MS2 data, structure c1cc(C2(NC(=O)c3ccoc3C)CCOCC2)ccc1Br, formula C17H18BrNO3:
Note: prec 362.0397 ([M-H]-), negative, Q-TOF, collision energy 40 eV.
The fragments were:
123.0320, 100% C6H5NO2-
78.9194, 55% Br-
81.0351, 40% C5H5O-
362.0411, 38% C17H17BrNO3-
279.9987, 27% C12H11BrNO2-
176.0710, 26% C10H10NO2-
124.0397, 18% C6H6NO2-
221.9574, 12% C9H5BrNO-
303.9987, 10% C14H11BrNO2-
154.9495, 9% C6H4Br-
148.0761, 3% C9H10NO-
233.9572, 3% C10H5BrNO-
148.0382, 2%
276.0065, 2%
